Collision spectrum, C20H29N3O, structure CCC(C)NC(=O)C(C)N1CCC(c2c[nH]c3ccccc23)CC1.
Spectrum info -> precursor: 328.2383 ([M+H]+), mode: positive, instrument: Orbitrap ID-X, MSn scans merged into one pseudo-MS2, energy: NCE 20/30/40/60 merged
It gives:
# big peaks (above 30% of base peak)
227.1544 58.0651
# mid-size peaks (5-30%)
328.2387 170.0965 142.0652 115.0542 84.0807 56.0495
# small peaks (below 5%)
155.0729 154.0651 130.0651 128.0620 110.0964
